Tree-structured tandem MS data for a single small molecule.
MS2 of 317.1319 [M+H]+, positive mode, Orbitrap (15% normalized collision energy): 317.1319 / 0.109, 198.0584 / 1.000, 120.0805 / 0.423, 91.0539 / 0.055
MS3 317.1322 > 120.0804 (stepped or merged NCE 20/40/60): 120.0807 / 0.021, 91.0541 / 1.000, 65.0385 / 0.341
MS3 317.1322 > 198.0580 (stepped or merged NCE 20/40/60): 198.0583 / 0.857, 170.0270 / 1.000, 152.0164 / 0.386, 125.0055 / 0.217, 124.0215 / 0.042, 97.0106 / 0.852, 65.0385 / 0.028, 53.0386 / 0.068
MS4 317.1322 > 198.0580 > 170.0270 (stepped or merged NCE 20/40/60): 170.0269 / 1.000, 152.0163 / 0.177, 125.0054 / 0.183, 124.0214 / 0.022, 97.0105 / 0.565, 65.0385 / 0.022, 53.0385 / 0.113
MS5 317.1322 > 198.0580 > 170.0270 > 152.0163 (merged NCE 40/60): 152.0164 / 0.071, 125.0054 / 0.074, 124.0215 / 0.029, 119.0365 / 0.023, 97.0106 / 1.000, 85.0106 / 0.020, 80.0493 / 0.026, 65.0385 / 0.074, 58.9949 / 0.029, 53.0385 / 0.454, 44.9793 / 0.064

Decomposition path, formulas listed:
C17H21N2O2S+ -(C9H11NO2S)-> C8H10N+
C17H21N2O2S+ -(C8H9N)-> C9H12NO2S+ -(C2H4)-> C7H8NO2S+ -(H2O)-> C7H6NOS+
Q: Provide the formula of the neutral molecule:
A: C17H20N2O2S
Q: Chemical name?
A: Tinoridine
Q: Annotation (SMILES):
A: CCOC(=O)c1c(N)sc2c1CCN(Cc1ccccc1)C2
